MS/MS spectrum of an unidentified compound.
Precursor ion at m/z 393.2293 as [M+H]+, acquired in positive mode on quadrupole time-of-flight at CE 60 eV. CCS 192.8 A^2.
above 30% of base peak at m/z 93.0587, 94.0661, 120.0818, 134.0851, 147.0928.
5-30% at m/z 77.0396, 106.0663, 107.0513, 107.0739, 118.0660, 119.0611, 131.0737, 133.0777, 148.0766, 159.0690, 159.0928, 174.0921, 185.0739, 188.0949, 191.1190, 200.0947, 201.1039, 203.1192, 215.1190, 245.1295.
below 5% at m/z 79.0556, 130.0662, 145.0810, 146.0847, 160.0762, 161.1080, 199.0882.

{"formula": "C23H28N4O2", "smiles": "COc1cccc(-n2nc(C)c(C3COCCN3Cc3ccnc(C)c3)c2C)c1", "name": "3-[1-(3-methoxyphenyl)-3,5-dimethyl-1H-pyrazol-4-yl]-4-[(2-methylpyridin-4-yl)methyl]morpholine"}
